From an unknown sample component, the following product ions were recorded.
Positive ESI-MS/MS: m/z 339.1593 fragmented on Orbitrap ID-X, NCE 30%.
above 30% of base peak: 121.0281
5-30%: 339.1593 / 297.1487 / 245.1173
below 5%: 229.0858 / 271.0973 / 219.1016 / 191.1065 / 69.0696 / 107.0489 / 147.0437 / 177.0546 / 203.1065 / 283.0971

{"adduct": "[M+H]+", "formula": "C21H22O4", "smiles": "C=C(C)C(C)c1cc(C=CC(=O)c2ccc(O)cc2)c(OC)cc1O", "name": "Licochalcone E", "reported_from": "Glycyrrhiza inflata, Glycyrrhiza glabra"}
